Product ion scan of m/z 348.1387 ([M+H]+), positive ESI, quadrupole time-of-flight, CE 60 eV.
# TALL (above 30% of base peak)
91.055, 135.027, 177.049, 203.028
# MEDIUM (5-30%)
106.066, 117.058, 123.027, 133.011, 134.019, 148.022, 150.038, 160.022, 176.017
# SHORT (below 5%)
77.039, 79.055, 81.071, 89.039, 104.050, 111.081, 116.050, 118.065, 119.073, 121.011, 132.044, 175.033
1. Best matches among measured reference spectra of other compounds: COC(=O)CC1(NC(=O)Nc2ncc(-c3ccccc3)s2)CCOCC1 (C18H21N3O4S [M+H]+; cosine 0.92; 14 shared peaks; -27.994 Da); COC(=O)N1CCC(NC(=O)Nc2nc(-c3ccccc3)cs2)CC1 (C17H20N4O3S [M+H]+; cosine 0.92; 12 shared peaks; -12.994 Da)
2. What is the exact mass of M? 347.1304
3. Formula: C17H21N3O3S
4. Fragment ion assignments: 203.028 C10H7N2OS+, 177.049 C9H9N2S+, 91.055 C7H7+
5. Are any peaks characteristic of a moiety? 77.039 = phenyl
6. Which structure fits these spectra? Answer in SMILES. O=C(NCC1(CO)CCOCC1)Nc1nc(-c2ccccc2)cs1
